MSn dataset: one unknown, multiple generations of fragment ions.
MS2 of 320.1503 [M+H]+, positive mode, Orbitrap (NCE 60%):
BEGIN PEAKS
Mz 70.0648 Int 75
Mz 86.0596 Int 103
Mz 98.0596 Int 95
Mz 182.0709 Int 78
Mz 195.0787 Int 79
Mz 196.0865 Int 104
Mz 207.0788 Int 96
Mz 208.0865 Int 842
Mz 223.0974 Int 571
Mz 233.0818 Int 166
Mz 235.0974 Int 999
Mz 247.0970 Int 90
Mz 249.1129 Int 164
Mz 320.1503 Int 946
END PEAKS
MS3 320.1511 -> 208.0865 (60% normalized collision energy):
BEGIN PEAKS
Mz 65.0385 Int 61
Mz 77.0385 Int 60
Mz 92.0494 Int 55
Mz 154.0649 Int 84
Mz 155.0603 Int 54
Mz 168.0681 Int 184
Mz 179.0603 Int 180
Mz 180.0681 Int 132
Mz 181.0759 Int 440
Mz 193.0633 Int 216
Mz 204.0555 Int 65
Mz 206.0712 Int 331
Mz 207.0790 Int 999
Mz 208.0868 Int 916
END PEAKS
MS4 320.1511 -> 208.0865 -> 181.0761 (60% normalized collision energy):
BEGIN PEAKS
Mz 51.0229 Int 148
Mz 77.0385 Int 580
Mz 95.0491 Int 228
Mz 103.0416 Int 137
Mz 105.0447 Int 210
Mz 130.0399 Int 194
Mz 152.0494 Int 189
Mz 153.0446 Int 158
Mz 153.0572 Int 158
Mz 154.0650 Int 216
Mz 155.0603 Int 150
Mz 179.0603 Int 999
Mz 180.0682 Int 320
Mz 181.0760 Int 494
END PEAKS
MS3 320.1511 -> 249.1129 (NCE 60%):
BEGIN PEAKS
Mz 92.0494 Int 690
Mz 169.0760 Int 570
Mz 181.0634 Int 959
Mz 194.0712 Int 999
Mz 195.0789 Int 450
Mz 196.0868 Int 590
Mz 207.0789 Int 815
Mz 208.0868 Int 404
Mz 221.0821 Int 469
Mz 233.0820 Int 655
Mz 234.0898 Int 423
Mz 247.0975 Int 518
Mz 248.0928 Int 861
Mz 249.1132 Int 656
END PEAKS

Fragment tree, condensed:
C18H18N5O+ -(C5H8N2O)-> C13H10N3+ -(CHN)-> C12H9N2+
C18H18N5O+ -(C3H5NO)-> C15H13N4+
{"formula": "C18H17N5O", "smiles": "Cc1cc(N=CN2CCOCC2)n2c(nc3ccccc32)c1C#N"}
